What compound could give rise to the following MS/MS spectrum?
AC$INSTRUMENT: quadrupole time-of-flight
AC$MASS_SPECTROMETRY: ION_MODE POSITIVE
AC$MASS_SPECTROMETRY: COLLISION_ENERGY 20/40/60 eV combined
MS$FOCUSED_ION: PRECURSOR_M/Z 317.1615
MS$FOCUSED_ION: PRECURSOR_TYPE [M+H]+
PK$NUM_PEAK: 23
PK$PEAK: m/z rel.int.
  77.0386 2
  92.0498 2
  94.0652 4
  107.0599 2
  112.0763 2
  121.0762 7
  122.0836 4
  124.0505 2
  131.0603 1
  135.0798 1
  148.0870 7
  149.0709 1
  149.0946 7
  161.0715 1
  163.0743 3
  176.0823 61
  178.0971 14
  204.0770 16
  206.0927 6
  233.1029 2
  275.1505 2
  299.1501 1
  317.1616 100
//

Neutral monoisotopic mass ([M+H]+): 317.1615 - 1.0073 = 316.1542 Da
Against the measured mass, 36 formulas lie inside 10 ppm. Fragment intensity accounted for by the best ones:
C9H20N10OS 0.0 ppm, 100%
C16H20N4O3 +2.2 ppm, 100%
C14H25N2O4P -3.1 ppm, 99%
C9H17FN10O2 +7.0 ppm, 100%
C14H19F3N4O +9.9 ppm, 100%
Tie-break: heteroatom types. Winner C16H20N4O3 (+2.2 ppm, RDBE 9); runner-up C9H20N10OS needs more element kinds.
Reading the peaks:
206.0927 C10H12N3O2+, loss of C6H9NO
204.0770 C10H10N3O2+, loss of C6H11NO
178.0971 C9H12N3O+, loss of C7H9NO2
176.0823 C9H10N3O+, loss of C7H11NO2
148.0870 C8H10N3+, loss of C8H11NO3
94.0652 C6H8N+, loss of C10H13N3O3
Hence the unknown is Cc1nc2cc(=O)[nH]n2c(C)c1CC(=O)N1CCC2CC2(O)C1, corresponding to C16H20N4O3.
